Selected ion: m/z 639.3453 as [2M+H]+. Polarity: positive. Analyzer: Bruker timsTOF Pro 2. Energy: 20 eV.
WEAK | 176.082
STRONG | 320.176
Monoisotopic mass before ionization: 319.1685. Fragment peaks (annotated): 320.176 C20H22N3O+. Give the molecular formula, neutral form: C20H21N3O. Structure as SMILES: CC1(NC(=O)Cc2c[nH]c3ncccc23)CCCc2ccccc21.
